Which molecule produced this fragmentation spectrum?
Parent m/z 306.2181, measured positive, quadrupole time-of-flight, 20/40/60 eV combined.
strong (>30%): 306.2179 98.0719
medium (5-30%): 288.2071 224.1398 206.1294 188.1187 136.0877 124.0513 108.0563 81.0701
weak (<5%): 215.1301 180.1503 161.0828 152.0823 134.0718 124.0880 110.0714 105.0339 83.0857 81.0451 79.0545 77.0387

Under [M+H]+, neutral M equals 306.2181 - 1.0073 = 305.2108 Da.
Filtering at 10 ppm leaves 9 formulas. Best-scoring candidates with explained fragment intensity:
C17H27N3O2 +1.6 ppm, 100%
C15H32NO3P -3.8 ppm, 94%
C10H24FN9O +6.7 ppm, 91%
Final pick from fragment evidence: C17H27N3O2, at +1.6 ppm, RDBE 6.
How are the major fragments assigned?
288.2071 C17H26N3O+, loss of water (H2O)
224.1398 C11H18N3O2+, loss of C6H10
206.1294 C11H16N3O+, loss of C6H12O
188.1187 C11H14N3+, loss of C6H14O2
124.0513 C5H6N3O+, loss of C12H22O
98.0719 C4H8N3+, loss of C13H20O2
81.0701 C6H9+, loss of C11H19N3O2
The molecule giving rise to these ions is C1CC(C(=O)Nc2cc(C)n(C3CCCCC3)n2)CCC1O (C17H27N3O2).
